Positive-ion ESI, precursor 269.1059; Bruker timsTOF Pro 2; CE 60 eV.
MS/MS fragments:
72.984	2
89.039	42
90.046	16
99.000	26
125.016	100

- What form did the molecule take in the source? [M+H]+
- Give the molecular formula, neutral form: C13H17ClN2O2
- Please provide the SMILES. Clc1ccccc1COCC(=O)N1CCNCC1
- Can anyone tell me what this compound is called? 2-[(2-chlorophenyl)methoxy]-1-(piperazin-1-yl)ethan-1-one
